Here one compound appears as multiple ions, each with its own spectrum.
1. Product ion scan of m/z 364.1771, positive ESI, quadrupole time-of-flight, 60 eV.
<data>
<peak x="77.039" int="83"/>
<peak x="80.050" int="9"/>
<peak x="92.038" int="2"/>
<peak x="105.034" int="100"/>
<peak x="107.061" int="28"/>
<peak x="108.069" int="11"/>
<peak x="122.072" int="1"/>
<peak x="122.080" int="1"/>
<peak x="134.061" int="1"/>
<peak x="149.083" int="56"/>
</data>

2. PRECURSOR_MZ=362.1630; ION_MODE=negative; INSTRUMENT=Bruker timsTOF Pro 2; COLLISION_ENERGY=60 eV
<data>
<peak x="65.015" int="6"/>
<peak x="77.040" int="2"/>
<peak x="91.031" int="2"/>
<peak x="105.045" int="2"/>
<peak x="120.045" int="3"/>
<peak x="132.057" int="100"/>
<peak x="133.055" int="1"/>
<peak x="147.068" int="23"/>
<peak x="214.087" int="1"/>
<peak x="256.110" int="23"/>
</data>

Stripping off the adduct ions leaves 363.1698 from 364.1771 as [M+H]+, 363.1703 from 362.1630 as [M-H]-.
FORMULA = C20H21N5O2
FRAGMENTS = from the [M-H]- precursor, 147.068 C7H7N4-, 132.057 C7H6N3-, 120.045 C7H6NO-
SMILES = Cc1ccn2c(NC(=O)C3CCN(C(=O)c4ccccc4)CC3)nnc2c1
